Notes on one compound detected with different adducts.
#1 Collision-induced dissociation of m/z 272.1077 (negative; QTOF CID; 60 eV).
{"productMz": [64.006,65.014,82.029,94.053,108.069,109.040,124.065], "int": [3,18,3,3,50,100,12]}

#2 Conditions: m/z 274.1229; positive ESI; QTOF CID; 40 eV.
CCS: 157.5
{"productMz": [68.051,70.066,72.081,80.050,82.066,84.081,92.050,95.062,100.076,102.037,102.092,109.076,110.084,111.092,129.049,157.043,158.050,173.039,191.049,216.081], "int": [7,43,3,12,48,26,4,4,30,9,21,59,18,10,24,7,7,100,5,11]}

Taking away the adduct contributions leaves 273.1150 from 272.1077 as [M-H]-, 273.1156 from 274.1229 as [M+H]+.
FORMULA: C11H19N3O3S
FRAGMENTS: from the [M-H]- precursor, 65.014 C3HN2-; 64.006 C3N2-
SMILES: CC(C)c1nc(S(=O)(=O)N(CCO)C2CC2)c[nH]1
